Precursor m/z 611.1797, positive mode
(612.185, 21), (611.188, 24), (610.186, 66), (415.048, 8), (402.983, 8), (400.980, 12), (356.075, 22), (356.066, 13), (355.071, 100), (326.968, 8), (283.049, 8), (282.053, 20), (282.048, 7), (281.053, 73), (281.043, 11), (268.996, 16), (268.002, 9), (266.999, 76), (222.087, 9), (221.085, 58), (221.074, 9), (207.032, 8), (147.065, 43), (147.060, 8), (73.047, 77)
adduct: [2M+H]+
formula: C13H20ClNO3S
precursor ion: C26H41Cl2N2O6S2+
smiles: CC(C)(C)C(CCO)NS(=O)(=O)c1cccc(Cl)c1
instrument: Bruker timsTOF Pro 2
collision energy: 20/40/60 eV combined
ccs: 229.7
